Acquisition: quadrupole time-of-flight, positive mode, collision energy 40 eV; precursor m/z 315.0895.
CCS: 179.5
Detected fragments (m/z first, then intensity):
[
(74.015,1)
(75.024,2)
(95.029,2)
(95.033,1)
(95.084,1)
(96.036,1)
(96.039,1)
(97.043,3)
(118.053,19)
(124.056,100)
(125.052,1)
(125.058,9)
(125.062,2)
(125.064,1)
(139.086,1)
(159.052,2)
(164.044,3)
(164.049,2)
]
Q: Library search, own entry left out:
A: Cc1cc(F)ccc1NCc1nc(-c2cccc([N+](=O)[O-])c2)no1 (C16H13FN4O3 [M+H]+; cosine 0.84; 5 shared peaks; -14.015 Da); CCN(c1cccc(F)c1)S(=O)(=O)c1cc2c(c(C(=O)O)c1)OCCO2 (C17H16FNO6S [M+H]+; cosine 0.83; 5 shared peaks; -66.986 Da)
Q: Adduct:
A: [M+H]+
Q: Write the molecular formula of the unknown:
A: C15H11FN4O3
Q: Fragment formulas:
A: 124.056 C7H7FN+; 118.053 C7H6N2+
Q: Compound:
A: 3-fluoro-N-{[3-(3-nitrophenyl)-1,2,4-oxadiazol-5-yl]methyl}aniline
Q: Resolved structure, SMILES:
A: O=[N+]([O-])c1cccc(-c2noc(CNc3cccc(F)c3)n2)c1
